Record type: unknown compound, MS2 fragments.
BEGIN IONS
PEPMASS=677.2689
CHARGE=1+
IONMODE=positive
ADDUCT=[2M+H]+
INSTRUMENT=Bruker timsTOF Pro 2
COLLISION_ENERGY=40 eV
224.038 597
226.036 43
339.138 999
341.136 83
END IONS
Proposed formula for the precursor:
C32H45N4O8S2+
What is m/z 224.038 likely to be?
C10H10NO3S+
Provide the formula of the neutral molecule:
C16H22N2O4S
Which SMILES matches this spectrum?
CC1CN(C(=O)c2ccc(N3CCCS3(=O)=O)cc2)CC(C)O1
Compound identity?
2-[4-(2,6-dimethylmorpholine-4-carbonyl)phenyl]-1lambda6,2-thiazolidine-1,1-dione
